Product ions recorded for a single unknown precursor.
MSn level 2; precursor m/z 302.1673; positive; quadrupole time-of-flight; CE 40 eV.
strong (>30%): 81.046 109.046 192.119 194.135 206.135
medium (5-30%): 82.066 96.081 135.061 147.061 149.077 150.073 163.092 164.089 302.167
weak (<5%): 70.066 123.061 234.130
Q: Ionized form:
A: [M+H]+
Q: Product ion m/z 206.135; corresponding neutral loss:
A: C4H4N2O
Q: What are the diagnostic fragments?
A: 109.046 = fluorobenzyl
Q: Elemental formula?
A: C17H20FN3O
Q: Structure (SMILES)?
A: n1(CC(=O)N2CCC(Cc3ccc(F)cc3)CC2)cccn1
